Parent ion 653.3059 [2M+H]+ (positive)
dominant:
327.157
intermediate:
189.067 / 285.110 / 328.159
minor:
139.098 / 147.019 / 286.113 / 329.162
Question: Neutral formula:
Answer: C16H18N6O2
Question: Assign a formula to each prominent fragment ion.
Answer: 327.157 C16H19N6O2+; 285.110 C13H13N6O2+; 189.067 C10H9N2O2+
Question: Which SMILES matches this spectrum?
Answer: CCCc1noc2ncc(C(=O)N3CCn4c(C)nnc4C3)cc12
Question: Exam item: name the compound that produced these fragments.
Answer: 5-{3-methyl-5H,6H,7H,8H-[1,2,4]triazolo[4,3-a]pyrazine-7-carbonyl}-3-propyl-[1,2]oxazolo[5,4-b]pyridine
Question: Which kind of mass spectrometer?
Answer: Bruker timsTOF Pro 2
Question: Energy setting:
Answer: 20/40/60 eV combined
Question: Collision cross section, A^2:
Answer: 238.1
